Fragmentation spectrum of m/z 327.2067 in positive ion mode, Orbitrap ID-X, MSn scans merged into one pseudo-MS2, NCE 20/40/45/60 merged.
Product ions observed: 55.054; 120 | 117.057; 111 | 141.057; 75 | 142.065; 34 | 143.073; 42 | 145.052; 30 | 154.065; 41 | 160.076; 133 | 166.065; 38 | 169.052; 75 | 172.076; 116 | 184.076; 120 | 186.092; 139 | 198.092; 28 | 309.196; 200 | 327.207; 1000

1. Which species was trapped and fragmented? [M+H]+
2. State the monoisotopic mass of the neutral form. 326.1994
3. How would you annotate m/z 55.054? C4H7+
4. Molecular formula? C20H26N2O2
5. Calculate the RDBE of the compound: 9
6. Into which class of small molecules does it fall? Alkaloids and derivatives / Cinchona alkaloids
7. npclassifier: Alkaloids > Tryptophan alkaloids
8. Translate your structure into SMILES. c1cc(C(O)C2CC3CCN2CC3CC)c2cc(OC)ccc2n1
